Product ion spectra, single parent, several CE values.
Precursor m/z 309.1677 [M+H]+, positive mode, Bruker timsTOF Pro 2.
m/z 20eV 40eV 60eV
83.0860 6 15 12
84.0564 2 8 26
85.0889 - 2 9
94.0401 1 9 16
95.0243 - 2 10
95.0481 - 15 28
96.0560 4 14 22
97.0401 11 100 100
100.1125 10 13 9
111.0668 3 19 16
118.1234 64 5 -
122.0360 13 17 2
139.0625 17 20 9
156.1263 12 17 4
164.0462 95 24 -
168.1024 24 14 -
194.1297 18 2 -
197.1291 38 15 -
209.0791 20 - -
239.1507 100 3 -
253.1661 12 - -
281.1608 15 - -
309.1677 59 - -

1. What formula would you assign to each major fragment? 209.0791 C7H9N6O2+; 194.1297 C10H16N3O+; 139.0625 C5H7N4O+; 118.1234 C6H16NO+; 111.0668 C4H7N4+; 100.1125 C6H14N+; 97.0401 C4H5N2O+; 95.0481 C6H7O+
2. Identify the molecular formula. C13H20N6O3
3. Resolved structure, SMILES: o1nc(Cn2cc(C(=O)NC(CO)C(C)(C)C)nn2)nc1C
